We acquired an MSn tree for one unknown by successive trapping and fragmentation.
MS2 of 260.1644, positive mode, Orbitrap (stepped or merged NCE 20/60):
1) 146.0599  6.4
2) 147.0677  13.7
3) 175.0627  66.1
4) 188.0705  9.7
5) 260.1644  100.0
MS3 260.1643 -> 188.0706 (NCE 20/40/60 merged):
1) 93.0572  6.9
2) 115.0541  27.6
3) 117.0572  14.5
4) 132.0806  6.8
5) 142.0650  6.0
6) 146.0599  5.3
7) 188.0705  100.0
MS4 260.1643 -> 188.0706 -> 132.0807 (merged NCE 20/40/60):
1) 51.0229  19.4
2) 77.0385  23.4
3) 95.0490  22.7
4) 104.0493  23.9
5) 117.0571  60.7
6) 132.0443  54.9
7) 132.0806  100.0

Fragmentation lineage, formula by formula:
C16H22NO2+ -(C5H12)-> C11H10NO2+ -(C2O2)-> C9H10N+
Adduct	[M+H]+
Formula	C16H21NO2
Smiles	CCCCCCCc1[nH]c2ccccc2c(=O)c1O
Name	2-HEPTYL-3-HYDROXY-4-QUINOLONE
